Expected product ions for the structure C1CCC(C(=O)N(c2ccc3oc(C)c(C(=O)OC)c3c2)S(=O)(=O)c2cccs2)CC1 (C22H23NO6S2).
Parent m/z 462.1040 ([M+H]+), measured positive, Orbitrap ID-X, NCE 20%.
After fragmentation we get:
83.085 999 C6H11+
111.080 271 C7H11O+
204.065 104 C11H10NO3+
205.073 521 C11H11NO3+
286.053 320
298.144 167 C18H20NO3+
314.139 72 C18H20NO4+
315.146 537 C18H21NO4+
320.004 422 C14H10NO4S2+
334.020 49 C15H12NO4S2+
352.030 61 C15H14NO5S2+
462.103 232 C22H24NO6S2+
